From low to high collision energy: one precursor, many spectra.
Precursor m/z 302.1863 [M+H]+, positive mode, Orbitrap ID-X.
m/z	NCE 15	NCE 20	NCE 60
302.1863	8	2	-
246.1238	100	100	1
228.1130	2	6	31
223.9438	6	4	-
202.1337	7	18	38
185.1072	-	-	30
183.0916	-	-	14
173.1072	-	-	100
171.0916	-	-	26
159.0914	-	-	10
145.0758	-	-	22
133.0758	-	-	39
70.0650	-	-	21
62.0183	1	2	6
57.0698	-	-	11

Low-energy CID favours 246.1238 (C13H16N3O2+), whereas high-energy CID favours 173.1072 (C11H13N2+).
{"fragments": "246.1238 C13H16N3O2+; 228.1130 C13H14N3O+; 202.1337 C12H16N3+; 185.1072 C12H13N2+; 183.0916 C12H11N2+; 173.1072 C11H13N2+; 171.0916 C11H11N2+; 145.0758 C9H9N2+", "formula": "C17H23N3O2", "smiles": "C1CN(C(=O)OC(C)(C)C)CC1c1nc2ccccc2n1C"}
